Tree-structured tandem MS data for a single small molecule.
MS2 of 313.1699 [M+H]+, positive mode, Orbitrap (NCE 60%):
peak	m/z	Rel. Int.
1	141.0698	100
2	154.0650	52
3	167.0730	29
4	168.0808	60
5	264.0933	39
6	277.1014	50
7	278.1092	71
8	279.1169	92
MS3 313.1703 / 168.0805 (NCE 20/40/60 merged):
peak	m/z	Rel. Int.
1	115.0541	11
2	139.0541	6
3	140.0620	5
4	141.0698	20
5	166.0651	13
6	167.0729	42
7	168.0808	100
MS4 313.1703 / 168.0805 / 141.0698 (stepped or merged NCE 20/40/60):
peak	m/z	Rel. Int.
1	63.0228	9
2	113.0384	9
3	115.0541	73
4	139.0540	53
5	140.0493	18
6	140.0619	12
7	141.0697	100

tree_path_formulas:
C22H21N2+, minus C10H11N gives C12H10N+, minus CHN gives C11H9+
{"formula": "C22H20N2", "smiles": "NC(c1cccc2ccccc12)C(N)c1cccc2ccccc12", "name": "(1R,2R)-1,2-Di(naphthalen-1-yl)ethane-1,2-diamine"}
